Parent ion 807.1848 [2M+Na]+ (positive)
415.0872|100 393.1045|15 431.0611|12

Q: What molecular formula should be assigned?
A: C22H14F2N2O3
Q: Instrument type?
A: Bruker timsTOF Pro 2
Q: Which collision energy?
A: 20 eV
Q: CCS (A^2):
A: 266.7
